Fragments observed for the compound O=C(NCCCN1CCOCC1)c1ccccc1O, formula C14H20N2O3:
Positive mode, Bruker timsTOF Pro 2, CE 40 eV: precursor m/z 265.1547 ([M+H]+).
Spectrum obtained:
121.0290:100 178.0871:13 128.1076:6 100.0762:4 93.0340:3
